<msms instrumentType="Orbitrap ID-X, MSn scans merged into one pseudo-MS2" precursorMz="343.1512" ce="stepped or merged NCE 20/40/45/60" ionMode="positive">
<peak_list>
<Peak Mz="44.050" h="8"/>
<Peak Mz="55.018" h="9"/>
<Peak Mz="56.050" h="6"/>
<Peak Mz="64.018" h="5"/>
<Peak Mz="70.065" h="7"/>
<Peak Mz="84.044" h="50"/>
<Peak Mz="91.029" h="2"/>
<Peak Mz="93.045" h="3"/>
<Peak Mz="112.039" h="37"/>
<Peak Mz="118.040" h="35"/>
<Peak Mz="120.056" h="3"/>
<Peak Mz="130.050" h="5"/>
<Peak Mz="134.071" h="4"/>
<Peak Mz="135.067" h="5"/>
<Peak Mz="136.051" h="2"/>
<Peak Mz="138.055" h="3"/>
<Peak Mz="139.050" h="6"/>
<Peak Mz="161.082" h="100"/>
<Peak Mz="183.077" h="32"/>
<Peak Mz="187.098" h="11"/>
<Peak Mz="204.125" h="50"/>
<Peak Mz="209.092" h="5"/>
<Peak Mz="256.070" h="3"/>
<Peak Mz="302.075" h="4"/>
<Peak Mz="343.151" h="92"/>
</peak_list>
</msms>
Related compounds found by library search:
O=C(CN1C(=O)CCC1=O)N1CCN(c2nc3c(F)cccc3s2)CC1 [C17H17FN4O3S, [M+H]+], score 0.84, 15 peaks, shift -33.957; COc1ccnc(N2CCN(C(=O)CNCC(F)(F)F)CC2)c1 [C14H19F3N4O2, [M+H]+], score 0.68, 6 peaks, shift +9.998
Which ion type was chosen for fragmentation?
[M+H]+
Formula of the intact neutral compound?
C16H18N6O3
Can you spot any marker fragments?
70.065 = pyrrolinium (proline/pyrrolidine immonium)
Structure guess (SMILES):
C1(=O)CCC(=O)N1CC(=O)N1CCN(c2ncnc3[nH]ccc23)CC1
